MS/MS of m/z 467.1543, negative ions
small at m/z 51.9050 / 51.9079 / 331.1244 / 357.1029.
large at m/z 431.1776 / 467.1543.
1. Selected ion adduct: [M+Cl]-
2. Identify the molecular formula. C23H26F2N2O4
3. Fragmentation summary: 431.1776 C23H25F2N2O4-
4. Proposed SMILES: CC(NC(=O)Cc1cc(F)cc(F)c1)C(=O)NC(C(=O)OC(C)(C)C)c1ccccc1
5. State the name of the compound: dapt
6. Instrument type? Orbitrap ID-X
7. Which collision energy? NCE 15
